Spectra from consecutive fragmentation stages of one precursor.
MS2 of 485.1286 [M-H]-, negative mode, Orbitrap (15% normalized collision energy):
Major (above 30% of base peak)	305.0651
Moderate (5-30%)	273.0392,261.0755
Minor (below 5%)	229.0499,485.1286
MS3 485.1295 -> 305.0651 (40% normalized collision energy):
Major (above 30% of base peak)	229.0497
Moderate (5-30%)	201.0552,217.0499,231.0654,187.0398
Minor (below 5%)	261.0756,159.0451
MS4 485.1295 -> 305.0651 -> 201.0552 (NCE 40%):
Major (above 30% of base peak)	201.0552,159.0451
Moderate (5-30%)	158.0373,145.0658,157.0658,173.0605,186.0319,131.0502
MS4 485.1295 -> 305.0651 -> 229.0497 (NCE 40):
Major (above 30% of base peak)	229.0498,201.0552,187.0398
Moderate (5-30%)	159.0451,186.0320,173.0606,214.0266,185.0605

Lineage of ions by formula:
C21H25O13- -(C6H12O6)-> C15H13O7- -(C3H4O4)-> C12H9O3-
C21H25O13- -(C6H12O6)-> C15H13O7- -(C2H4O3)-> C13H9O4-
- What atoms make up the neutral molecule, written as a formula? C21H26O13
- Structural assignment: COC1CC(OC(O)C(O)C(O)C(O)C(O)CO)c2c(cc3cc(C)oc(=O)c3c2O)OC1=O
